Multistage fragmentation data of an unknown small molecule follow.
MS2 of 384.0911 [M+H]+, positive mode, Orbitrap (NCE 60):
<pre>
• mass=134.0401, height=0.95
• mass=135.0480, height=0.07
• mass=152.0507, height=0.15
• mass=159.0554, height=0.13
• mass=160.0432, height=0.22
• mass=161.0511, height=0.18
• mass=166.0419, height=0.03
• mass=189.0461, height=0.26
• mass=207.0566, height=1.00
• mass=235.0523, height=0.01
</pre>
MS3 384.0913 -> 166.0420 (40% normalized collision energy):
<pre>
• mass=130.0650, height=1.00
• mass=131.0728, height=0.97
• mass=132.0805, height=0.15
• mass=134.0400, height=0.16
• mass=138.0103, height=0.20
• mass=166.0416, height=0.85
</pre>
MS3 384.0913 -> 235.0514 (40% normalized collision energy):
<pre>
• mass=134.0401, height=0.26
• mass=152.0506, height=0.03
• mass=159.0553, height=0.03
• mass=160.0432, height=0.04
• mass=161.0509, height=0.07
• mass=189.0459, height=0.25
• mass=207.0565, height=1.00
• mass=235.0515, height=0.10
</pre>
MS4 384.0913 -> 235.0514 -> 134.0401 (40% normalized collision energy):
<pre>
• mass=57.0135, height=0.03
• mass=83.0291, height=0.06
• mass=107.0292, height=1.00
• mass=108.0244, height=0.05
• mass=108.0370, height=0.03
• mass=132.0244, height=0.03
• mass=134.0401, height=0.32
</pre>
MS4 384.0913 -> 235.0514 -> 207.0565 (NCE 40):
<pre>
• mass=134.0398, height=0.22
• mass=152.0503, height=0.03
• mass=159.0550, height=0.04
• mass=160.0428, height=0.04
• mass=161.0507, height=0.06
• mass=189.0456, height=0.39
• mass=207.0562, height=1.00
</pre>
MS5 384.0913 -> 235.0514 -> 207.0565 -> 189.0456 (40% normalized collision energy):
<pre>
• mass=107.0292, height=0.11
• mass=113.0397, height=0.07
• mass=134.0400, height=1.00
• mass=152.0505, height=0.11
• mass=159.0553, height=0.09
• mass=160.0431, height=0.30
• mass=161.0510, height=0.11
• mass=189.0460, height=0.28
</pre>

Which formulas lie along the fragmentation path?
C20H16ClFN3O2+ -(C11H7FN2O2)-> C9H9ClN+
FORMULA: C20H15ClFN3O2
SMILES: O=C(c1nn(-c2ccc(F)cc2)ccc1=O)N1CCCc2cc(Cl)ccc21
